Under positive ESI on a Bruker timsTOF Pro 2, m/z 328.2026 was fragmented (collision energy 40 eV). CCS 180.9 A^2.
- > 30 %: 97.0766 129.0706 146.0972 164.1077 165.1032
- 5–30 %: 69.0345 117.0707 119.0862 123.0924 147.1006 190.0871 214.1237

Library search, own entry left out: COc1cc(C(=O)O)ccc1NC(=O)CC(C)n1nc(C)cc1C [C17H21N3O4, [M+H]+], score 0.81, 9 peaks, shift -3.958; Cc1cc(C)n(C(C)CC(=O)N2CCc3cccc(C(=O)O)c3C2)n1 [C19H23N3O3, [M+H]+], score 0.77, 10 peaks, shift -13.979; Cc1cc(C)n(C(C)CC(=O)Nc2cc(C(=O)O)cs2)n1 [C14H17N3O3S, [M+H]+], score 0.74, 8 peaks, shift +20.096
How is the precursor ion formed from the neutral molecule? [M+H]+
Candidate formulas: C19H25N3O2 (+2.0 ppm), C11H29N5O4S (+4.0 ppm), C14H25F4N3O (+6.0 ppm), C14H31FNO4P (-6.6 ppm); 27 CHNOPSFCl formulas within 10 ppm
Which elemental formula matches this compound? C19H25N3O2
MS2 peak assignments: 165.1032 C9H13N2O+; 164.1077 C10H14NO+; 146.0972 C10H12N+; 129.0706 C10H9+; 123.0924 C7H11N2+; 119.0862 C9H11+; 97.0766 C5H9N2+; 69.0345 C4H5O+
Detected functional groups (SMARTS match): amide, alcohol, benzene ring, pyrazole
Resolved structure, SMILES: Cc1cc(C)n(C(C)CC(=O)N2CCc3ccccc3C2CO)n1
